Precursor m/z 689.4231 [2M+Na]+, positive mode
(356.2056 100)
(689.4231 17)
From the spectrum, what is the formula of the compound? C17H27N5O2. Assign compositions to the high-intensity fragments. 356.2056 C17H27N5NaO2+. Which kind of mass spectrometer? Bruker timsTOF Pro 2. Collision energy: 20 eV. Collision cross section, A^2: 281.5.
